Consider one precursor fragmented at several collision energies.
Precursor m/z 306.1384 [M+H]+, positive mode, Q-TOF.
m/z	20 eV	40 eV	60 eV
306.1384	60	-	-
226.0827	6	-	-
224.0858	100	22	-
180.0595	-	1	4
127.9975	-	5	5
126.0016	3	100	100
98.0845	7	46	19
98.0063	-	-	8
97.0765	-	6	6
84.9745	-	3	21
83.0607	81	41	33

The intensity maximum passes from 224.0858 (C10H14N3OS+) at low energy to 126.0016 (C5H4NOS+) at high energy.
FRAGMENTS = 224.0858 C10H14N3OS+, 126.0016 C5H4NOS+, 98.0845 C5H10N2+, 83.0607 C4H7N2+
FORMULA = C14H19N5OS
SMILES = Cc1nscc1C(=O)N1CCN(C)C(c2nccn2C)C1
